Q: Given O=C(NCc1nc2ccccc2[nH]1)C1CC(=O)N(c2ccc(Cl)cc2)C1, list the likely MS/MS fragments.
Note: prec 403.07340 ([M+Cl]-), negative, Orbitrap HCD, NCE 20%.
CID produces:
228.07704 Th / 100; 240.07709 Th / 87; 367.09647 Th / 46
